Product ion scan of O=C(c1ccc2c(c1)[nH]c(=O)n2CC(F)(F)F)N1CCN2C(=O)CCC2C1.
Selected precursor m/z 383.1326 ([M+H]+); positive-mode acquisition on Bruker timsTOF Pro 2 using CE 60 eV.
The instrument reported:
Small [0-5%]: m/z 117.046, 151.031, 195.037
Medium [5-30%]: m/z 118.053 [C7H6N2+], 137.051, 140.031, 146.048, 147.036, 167.042
Large [30-100%]: m/z 165.047, 187.049 [C8H6F3N2+], 215.044 [C9H6F3N2O+], 243.039 [C10H6F3N2O2+]
